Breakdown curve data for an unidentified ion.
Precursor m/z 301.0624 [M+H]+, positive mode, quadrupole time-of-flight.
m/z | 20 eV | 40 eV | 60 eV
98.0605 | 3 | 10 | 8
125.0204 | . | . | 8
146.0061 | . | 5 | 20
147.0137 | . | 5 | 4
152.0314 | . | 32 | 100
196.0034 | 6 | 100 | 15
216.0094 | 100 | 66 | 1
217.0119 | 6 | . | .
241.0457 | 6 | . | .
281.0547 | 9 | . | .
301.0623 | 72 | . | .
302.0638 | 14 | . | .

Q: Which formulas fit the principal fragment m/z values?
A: 216.0094 C9H5F3NS+; 146.0061 C8H4NS+
Q: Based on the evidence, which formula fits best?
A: C13H11F3N2OS
Q: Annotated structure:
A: C=CCNC(=O)CSc1ccc(C#N)c(C(F)(F)F)c1
